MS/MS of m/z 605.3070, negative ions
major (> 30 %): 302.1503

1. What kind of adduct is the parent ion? [2M-H]-
2. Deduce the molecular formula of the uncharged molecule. C16H21N3O3
3. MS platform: Bruker timsTOF Pro 2
4. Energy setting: stepped 20/40/60 eV
5. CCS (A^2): 243.8
